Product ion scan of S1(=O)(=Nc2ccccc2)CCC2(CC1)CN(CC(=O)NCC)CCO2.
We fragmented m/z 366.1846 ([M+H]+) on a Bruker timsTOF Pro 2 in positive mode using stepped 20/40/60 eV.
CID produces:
strong (>30%): 366.185
medium (5-30%): 92.050 124.077 152.108 202.091 257.132 259.148 273.127
CCS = 189.5
